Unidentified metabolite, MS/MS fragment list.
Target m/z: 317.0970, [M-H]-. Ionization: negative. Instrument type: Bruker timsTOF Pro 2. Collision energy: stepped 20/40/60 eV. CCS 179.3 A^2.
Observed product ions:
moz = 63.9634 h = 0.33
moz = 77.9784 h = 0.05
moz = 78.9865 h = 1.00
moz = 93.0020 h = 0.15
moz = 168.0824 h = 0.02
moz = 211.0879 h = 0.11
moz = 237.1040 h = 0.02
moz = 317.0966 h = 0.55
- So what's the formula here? C16H18N2O3S
- Translate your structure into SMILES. CS(=O)(=O)CCNC(=O)c1cc(C2CC2)nc2ccccc12
